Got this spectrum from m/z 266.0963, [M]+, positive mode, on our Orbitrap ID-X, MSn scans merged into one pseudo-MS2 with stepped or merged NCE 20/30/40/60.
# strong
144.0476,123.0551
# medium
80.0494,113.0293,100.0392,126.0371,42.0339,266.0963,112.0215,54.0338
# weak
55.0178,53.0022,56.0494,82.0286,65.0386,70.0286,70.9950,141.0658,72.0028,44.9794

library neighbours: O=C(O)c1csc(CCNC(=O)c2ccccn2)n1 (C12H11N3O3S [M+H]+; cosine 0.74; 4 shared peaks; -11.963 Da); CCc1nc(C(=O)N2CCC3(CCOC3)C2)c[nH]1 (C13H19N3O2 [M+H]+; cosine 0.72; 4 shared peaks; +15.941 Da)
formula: C12H16N3O2S+
fragments: 144.0476 C6H10NOS+; 126.0371 C6H8NS+; 123.0551 C6H7N2O+; 113.0293 C5H7NS+; 112.0215 C5H6NS+
class: Organoheterocyclic compounds > Diazines > Pyrimidines and pyrimidine derivatives
groups: alcohol; thiazole; pyrimidine
smiles: Cc1ncc(C[n+]2csc(CCO)c2C)c(=O)[nH]1
name: Oxythiamine
